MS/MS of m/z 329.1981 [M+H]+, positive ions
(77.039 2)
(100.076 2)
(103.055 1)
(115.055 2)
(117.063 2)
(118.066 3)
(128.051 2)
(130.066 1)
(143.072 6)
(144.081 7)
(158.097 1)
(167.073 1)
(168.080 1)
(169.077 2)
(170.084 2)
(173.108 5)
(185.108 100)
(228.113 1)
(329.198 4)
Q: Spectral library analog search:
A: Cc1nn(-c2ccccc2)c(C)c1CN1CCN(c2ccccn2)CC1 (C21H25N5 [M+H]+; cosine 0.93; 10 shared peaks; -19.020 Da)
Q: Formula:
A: C18H24N4O2
Q: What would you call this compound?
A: (2R,3S)-N-[(3,5-dimethyl-1-phenyl-1H-pyrazol-4-yl)methyl]-2-methylmorpholine-3-carboxamide
Q: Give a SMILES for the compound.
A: Cc1nn(-c2ccccc2)c(C)c1CNC(=O)C1NCCOC1C
Q: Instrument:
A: Bruker timsTOF Pro 2
Q: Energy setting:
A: stepped 20/40/60 eV
Q: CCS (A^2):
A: 183.0
